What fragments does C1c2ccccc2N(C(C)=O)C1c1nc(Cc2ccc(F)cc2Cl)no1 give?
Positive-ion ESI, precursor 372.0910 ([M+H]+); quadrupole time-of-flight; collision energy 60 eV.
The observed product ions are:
91.0550, Intensität 18; 117.0580, Intensität 4; 118.0657, Intensität 100; 143.0068, Intensität 7
Ion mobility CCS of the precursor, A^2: 178.7
